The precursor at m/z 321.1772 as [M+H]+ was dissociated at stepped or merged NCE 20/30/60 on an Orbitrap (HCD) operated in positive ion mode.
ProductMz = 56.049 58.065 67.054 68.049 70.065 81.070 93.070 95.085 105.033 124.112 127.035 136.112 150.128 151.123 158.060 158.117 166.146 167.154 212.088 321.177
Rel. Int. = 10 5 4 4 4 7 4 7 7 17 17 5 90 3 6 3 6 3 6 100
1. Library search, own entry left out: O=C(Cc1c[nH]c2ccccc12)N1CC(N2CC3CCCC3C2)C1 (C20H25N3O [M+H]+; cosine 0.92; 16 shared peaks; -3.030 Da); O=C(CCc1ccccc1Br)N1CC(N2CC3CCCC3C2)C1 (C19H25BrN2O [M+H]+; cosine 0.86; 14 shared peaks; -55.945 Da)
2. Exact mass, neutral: 320.1700
3. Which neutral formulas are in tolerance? C18H22F2N2O (-0.3 ppm), C20H26ClF (-2.4 ppm), C21H21FN2 (+3.3 ppm); 13 CHNOPSFCl formulas within 5 ppm
4. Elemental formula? C18H22F2N2O
5. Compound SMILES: O=C(Cc1ccc(F)cc1F)N1CC(N2CC3CCCC3C2)C1
